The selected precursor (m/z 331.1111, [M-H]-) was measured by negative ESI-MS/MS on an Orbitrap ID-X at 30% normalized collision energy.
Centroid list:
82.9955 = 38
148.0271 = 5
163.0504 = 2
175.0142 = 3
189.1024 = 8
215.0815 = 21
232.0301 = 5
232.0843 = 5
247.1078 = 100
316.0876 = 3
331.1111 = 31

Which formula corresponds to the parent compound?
C17H20N2O3S
functional_groups:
amide; methoxy; benzene ring; thiophene
Canonical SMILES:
CCCCC(=O)Nc1ccc(NC(=O)c2cccs2)cc1OC
